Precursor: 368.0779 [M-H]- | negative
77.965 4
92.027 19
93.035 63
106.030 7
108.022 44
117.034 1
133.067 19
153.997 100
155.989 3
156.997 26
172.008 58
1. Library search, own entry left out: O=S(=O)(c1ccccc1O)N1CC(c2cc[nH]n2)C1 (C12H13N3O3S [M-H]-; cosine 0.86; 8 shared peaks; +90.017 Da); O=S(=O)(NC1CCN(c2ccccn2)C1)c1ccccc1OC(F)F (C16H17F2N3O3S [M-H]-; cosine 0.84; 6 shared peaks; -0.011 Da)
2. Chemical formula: C17H17F2NO4S
3. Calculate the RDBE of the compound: 9
4. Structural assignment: O=S(=O)(NCC1CCOc2ccccc21)c1ccccc1OC(F)F
5. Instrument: Bruker timsTOF Pro 2
6. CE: 60 eV
7. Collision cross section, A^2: 179.0
